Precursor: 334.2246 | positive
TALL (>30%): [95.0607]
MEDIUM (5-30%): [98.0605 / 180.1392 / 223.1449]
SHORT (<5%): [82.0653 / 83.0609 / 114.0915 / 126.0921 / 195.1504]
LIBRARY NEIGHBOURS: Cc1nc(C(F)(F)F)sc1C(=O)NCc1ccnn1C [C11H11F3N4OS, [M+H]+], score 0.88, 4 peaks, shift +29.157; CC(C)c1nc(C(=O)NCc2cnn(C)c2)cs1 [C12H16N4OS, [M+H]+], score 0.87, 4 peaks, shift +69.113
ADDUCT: [M+H]+
NEUTRAL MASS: 333.2165
FORMULA: C17H27N5O2
FRAGMENTS: 223.1449 C12H19N2O2+, 180.1392 C11H18NO+, 98.0605 C5H8NO+, 95.0607 C5H7N2+, 82.0653 C5H8N+
GROUPS: amide; urea; piperidine; pyrrolidine; pyrazole
SMILES: Cn1cc(CNC(=O)N2CCC(CC(=O)N3CCCC3)CC2)cn1
INSTRUMENT: Bruker timsTOF Pro 2
COLLISION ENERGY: 40 eV
CCS: 177.3
